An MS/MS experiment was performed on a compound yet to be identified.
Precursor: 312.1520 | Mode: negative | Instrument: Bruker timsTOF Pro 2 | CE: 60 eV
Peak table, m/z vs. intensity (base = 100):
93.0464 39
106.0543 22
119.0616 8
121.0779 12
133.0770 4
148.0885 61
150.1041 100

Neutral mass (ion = [M-H]-): 312.1520 + 1.0073 = 313.1593 Da.
Mass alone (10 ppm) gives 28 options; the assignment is C18H20FN3O, error +0.8 ppm, RDBE 10.
Fragment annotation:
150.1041 C8H12N3-, loss of C10H7FO
148.0885 C8H10N3-, loss of C10H9FO
133.0770 C8H9N2-, loss of C10H10FNO
119.0616 C7H7N2-, loss of C11H12FNO
Structural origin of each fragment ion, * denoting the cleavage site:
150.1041 *N1CCC(c2ncc[nH]2)CC1
148.0885 *N1CCC(c2ncc[nH]2)CC1
133.0770 *CCC(CC*)c1ncc[nH]1
The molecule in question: 1-(5-fluoro-2,3-dihydro-1H-indene-1-carbonyl)-4-(1H-imidazol-2-yl)piperidine (C18H20FN3O), SMILES c1c[nH]c(C2CCN(C(=O)C3CCc4cc(F)ccc43)CC2)n1.
